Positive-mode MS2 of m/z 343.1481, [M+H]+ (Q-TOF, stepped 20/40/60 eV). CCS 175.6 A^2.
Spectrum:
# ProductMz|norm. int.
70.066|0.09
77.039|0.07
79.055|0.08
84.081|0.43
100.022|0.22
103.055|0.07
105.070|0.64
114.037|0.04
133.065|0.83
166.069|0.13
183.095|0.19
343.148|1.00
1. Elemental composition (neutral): C19H22N2O2S
2. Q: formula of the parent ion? C19H23N2O2S+
3. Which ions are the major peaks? 133.065 C9H9O+, 105.070 C8H9+, 84.081 C5H10N+
4. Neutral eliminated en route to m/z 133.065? C10H14N2OS
5. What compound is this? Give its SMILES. Cc1csc(C2CCCCN2C(=O)C2CCOc3ccccc32)n1
